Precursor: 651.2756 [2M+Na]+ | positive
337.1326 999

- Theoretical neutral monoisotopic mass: 314.1431
- Give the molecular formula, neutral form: C18H19FN2O2
- Which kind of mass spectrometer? Bruker timsTOF Pro 2
- CE: 20 eV
- Collision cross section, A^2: 252.2
